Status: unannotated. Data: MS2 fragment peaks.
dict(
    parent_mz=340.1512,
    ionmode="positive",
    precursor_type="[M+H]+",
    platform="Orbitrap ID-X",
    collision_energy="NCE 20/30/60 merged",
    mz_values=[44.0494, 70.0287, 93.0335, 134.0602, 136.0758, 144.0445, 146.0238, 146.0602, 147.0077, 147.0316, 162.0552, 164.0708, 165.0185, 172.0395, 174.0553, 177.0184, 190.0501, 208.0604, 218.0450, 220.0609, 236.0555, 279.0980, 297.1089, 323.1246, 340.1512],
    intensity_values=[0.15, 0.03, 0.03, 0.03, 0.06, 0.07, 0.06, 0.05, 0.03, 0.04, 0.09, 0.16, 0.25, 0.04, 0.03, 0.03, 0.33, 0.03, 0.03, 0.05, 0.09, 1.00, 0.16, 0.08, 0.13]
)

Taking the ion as [M+H]+, the neutral mass is 340.1512 - 1.0073 = 339.1439 Da.
Formula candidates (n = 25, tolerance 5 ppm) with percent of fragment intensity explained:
C21H19F2NO +1.3 ppm, 57%
C14H27FNO3PS +1.8 ppm, 52%
C11H17F4N7O +2.5 ppm, 56%
C15H21N3O6 +2.6 ppm, 97%
C13H23F2N3O3S +3.3 ppm, 69%
Scoring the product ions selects C15H21N3O6 (mass error +2.6 ppm, RDBE 7).
Given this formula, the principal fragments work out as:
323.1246 C15H19N2O6+, loss of ammonia (H3N)
279.0980 C13H15N2O5+, loss of C2H7NO
190.0501 C10H8NO3+, loss of C5H14N2O3
164.0708 C9H10NO2+, loss of C6H12N2O4
162.0552 C9H8NO2+, loss of C6H14N2O4
146.0602 C9H8NO+, loss of C6H14N2O5
144.0445 C9H6NO+, loss of C6H16N2O5
136.0758 C8H10NO+, loss of C7H12N2O5
44.0494 C2H6N+, loss of C13H16N2O6
Ontology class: Benzenoids > Benzene and substituted derivatives > Benzoic acids and derivatives
We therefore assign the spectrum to O=C(NCCO)c1cc(C(=O)NCCO)cc(C(=O)NCCO)c1, a compound of formula C15H21N3O6.
